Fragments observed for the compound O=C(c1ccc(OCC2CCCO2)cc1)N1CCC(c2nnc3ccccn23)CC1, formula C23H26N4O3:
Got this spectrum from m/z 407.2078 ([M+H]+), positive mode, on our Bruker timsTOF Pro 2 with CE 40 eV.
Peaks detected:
major [30-100%]: 205.0864 [C12H13O3+]; 121.0287 [C7H5O2+]
moderate [5-30%]: 85.0648 [C5H9O+]
minor [0-5%]: 93.0335 [C6H5O+]; 67.0544 [C5H7+]
CCS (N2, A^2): 203.7
